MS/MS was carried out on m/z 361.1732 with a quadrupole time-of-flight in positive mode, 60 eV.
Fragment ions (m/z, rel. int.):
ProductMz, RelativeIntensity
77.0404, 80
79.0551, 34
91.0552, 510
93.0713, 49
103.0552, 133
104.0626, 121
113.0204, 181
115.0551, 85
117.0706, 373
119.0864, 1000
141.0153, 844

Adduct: [M+H]+
Formula: C20H22F2N2O2
Groups: amide, benzene ring, aryl fluoride
Smiles: Cc1ccccc1C(C)NC(=O)CCCNC(=O)c1ccc(F)cc1F
Name: 4-[(2,4-difluorophenyl)formamido]-N-[1-(2-methylphenyl)ethyl]butanamide
